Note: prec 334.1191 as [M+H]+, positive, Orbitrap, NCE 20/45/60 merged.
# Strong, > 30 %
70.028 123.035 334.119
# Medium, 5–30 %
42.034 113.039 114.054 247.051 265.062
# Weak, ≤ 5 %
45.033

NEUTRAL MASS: 333.1125
PRECURSOR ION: C16H17FN3O4+
FRAGMENTS: 247.051 C12H8FN2O3+, 114.054 C5H8NO2+, 70.028 C3H4NO+
NEUTRAL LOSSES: C4H9NO (morpholine) to 247.051
FORMULA: C16H16FN3O4
RDBE: 10
GROUPS: amide, methoxy, benzene ring, morpholine, aryl fluoride
SMILES: COc1cc(=O)n(-c2ccc(F)cc2)nc1C(=O)N1CCOCC1
